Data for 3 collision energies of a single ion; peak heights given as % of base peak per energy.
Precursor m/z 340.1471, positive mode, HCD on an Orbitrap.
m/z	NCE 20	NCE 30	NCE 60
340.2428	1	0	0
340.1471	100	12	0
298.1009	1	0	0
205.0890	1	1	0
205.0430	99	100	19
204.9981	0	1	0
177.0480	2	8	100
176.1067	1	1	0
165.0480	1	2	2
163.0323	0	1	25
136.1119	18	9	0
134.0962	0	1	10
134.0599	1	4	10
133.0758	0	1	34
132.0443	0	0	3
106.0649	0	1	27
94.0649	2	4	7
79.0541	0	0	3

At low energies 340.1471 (C19H22N3OS+) dominates the spectrum; 177.0480 (C9H9N2S+) does so at high energies.
{"adduct": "[M+H]+", "formula": "C19H21N3OS", "smiles": "CC(C)N(C(=O)CSc1nc2c(C)cccc2[nH]1)c1ccccc1"}
